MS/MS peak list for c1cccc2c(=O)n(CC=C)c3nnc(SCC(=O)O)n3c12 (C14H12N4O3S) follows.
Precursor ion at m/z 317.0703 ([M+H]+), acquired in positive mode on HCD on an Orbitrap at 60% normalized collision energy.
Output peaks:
231.0336 : 81;
225.0774 : 35;
218.0259 : 32;
198.0661 : 40;
196.0631 : 88;
183.0553 : 34;
162.0007 : 100;
145.0395 : 34
